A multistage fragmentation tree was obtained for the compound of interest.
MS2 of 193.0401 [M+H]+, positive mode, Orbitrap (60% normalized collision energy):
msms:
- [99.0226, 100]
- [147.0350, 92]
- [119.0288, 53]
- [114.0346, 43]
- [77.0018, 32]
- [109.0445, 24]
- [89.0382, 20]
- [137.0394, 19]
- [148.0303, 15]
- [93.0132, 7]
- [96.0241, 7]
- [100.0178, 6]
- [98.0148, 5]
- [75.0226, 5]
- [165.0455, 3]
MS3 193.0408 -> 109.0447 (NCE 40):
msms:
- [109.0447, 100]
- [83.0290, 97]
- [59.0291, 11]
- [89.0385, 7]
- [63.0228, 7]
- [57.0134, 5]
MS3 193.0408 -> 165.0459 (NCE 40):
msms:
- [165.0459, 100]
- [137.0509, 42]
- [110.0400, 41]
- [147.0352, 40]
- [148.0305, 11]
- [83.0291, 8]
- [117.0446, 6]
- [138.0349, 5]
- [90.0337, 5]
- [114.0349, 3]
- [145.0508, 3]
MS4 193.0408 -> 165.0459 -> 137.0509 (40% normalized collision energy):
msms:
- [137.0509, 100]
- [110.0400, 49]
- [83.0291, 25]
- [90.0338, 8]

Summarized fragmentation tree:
C9H6FN2O2+ -(CO)-> C8H6FN2O+ -(CO)-> C7H6FN2+
Q: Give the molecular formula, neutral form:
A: C9H5FN2O2
Q: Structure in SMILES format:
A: O=C(O)c1cc2ccc(F)cc2nn1
